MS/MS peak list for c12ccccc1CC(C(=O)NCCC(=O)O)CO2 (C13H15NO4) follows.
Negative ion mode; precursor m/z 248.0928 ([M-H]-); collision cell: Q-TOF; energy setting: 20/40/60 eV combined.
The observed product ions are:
88.0405   11 [C3H6NO2-]
106.0425   3 [C7H6O-]
117.0349   2 [C8H5O-]
131.0503   3 [C9H7O-]
133.0660   100 [C9H9O-]
146.0613   5 [C9H8NO-]
158.0613   7 [C10H8NO-]
176.0717   71 [C10H10NO2-]
248.0926   23 [C13H14NO4-]
